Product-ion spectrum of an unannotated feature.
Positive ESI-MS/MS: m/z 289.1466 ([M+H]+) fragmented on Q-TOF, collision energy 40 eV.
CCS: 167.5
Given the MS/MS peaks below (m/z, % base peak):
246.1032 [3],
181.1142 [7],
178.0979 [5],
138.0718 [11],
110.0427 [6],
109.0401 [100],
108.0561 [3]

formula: C15H17FN4O
rdbe: 9
name: 1-(2-fluorophenyl)-4-(3-methyl-1H-pyrazole-5-carbonyl)piperazine
smiles: c1ccc(F)c(N2CCN(C(=O)c3cc(C)n[nH]3)CC2)c1
